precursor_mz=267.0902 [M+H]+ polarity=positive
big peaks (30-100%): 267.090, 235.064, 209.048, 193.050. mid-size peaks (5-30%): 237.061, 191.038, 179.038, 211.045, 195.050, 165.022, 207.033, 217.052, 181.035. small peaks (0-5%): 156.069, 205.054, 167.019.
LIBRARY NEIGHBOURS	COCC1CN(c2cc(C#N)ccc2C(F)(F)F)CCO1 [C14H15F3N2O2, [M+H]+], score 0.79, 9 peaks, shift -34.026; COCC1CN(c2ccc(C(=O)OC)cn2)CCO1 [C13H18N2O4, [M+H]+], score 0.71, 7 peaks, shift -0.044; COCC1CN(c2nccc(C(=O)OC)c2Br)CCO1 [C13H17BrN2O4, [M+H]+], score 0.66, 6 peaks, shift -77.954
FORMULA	C13H15ClN2O2
FRAGMENTS	235.064 C12H12ClN2O+, 209.048 C10H10ClN2O+, 191.038 C10H8ClN2+, 179.038 C9H8ClN2+, 165.022 C8H6ClN2+
NAME	2-chloro-4-[2-(methoxymethyl)morpholin-4-yl]benzonitrile
SMILES	COCC1CN(c2ccc(C#N)c(Cl)c2)CCO1
INSTRUMENT	Bruker timsTOF Pro 2
COLLISION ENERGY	20 eV
CCS	160.7
